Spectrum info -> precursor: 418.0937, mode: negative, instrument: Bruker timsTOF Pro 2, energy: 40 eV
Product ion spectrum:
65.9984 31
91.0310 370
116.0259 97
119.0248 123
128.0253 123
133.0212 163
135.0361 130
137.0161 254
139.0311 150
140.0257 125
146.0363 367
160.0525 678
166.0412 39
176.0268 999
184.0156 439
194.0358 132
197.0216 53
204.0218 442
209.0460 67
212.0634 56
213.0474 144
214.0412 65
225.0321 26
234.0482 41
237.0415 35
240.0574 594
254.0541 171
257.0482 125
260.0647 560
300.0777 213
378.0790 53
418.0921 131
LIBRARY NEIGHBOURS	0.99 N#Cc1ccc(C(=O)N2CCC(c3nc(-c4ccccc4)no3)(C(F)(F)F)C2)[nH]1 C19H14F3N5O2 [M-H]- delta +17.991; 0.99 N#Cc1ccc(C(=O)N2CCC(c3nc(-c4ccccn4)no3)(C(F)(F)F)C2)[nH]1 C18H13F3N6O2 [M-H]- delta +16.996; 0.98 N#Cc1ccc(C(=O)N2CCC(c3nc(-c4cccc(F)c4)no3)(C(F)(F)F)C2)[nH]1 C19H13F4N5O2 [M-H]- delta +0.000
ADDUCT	[M-H]-
FORMULA	C19H13F4N5O2
GROUPS	amide; nitrile; benzene ring; pyrrolidine; trifluoromethyl; aryl fluoride
SMILES	N#Cc1ccc(C(=O)N2CCC(c3nc(-c4ccc(F)cc4)no3)(C(F)(F)F)C2)[nH]1
